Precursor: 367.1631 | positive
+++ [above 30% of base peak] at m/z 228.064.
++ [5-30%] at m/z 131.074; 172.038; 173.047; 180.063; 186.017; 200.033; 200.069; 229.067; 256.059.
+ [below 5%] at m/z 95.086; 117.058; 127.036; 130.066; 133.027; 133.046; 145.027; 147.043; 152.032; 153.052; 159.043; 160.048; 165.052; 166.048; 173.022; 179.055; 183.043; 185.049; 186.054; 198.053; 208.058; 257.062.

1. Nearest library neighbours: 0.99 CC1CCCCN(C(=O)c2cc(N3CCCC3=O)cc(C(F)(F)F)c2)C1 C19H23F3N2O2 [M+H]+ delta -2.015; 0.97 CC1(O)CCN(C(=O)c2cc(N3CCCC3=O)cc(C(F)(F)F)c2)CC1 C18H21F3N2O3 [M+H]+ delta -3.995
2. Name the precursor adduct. [M+H]+
3. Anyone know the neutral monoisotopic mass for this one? 366.1555
4. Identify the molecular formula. C19H21F3N2O2
5. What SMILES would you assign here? O=C(c1cc(N2CCCC2=O)cc(C(F)(F)F)c1)N1CCC2(CCC2)C1
6. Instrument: Bruker timsTOF Pro 2
7. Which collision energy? 60 eV
8. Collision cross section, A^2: 188.8
